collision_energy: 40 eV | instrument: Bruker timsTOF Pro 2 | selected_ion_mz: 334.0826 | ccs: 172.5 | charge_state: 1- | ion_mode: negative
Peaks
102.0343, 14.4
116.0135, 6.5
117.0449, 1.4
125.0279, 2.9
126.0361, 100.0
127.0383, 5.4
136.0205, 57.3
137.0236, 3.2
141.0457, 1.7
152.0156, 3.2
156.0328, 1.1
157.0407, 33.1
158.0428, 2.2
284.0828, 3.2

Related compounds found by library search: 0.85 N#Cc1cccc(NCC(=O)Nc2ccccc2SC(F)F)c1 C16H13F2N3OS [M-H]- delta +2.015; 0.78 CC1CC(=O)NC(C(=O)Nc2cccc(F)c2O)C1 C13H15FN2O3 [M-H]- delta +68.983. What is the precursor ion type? [M-H]-. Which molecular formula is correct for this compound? C16H12F3N3O2. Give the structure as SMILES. N#Cc1ccc(NCC(=O)Nc2ccc(F)cc2OC(F)F)cc1. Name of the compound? 2-[(4-cyanophenyl)amino]-N-[2-(difluoromethoxy)-4-fluorophenyl]acetamide.
